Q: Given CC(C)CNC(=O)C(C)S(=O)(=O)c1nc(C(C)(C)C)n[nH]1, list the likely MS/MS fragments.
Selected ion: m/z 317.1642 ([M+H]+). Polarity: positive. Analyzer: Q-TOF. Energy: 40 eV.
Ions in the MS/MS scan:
100.112 80
126.103 69
152.082 21
152.119 17
172.054 19
180.114 17
188.049 100
244.075 94
